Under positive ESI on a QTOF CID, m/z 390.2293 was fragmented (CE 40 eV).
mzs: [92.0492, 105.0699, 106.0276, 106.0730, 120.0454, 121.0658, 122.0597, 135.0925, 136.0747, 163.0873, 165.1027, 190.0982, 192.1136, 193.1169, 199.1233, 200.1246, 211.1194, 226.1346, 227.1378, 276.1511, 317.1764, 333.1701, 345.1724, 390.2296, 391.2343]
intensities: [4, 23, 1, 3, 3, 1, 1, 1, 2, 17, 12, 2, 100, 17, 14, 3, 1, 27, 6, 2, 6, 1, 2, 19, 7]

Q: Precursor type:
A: [M+H]+
Q: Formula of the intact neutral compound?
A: C23H27N5O
Q: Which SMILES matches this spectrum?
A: CN(C)Cc1ccc(C(=O)N2CCc3c(ncn3CCc3ccccc3)C2)cn1
